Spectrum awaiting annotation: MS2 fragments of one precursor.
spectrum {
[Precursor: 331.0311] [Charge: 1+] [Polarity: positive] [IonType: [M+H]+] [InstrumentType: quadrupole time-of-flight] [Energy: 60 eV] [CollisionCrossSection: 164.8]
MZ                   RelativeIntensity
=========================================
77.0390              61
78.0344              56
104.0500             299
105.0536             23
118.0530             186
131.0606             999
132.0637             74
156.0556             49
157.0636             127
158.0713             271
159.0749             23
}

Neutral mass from [M+H]+: 331.0311 - 1.0073 = 330.0238 Da.
Elemental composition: C13H11BrN6, +2.9 ppm, RDBE 11.
Working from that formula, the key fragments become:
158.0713 C9H8N3+, loss of C4H4BrN3
157.0636 C9H7N3+, loss of C4H5BrN3
156.0556 C9H6N3+, loss of C4H6BrN3
78.0344 C5H4N+, loss of C8H8BrN5
77.0390 C6H5+, loss of C7H7BrN6
Putative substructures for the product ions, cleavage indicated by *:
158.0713 *Cc1cccnc1-n1cccn1
157.0636 *Cc1cccnc1-n1cccn1
156.0556 *Cc1cccnc1-n1cccn1
78.0344 *c1cccnc1*
The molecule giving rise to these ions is Brc1cncnc1NCc1cccnc1-n1cccn1 (C13H11BrN6).
